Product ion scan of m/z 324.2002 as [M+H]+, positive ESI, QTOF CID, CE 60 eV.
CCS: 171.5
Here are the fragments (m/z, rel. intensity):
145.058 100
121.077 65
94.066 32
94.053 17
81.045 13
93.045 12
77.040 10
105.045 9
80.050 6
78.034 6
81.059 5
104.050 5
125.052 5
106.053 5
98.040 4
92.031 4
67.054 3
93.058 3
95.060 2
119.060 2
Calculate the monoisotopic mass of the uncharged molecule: 323.1922. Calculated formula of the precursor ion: C16H24F2N5+. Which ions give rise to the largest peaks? 145.058 C6H7F2N2+, 121.077 C7H9N2+, 105.045 C6H5N2+, 94.066 C6H8N+, 93.045 C5H5N2+, 81.045 C4H5N2+, 80.050 C5H6N+, 78.034 C5H4N+. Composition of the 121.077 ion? C7H9N2+. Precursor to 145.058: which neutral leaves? C10H17N3. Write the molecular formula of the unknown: C16H23F2N5. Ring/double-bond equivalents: 7. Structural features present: secondary amine; pyrazole. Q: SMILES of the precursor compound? CC(C)n1ncc2c1C(NCc1cnn(CC(F)F)c1)CCC2.
